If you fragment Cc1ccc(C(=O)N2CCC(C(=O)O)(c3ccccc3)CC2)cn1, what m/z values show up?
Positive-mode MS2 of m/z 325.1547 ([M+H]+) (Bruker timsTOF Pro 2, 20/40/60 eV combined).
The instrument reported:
# DOMINANT (> 30 %)
325.156 [C19H21N2O3+], 122.061 [C7H8NO+]
# INTERMEDIATE (5–30 %)
158.097 [C11H12N+], 120.045 [C7H6NO+], 94.066 [C6H8N+], 93.058 [C6H7N+]
# MINOR (≤ 5 %)
204.102 [C12H14NO2+], 92.050 [C6H6N+]
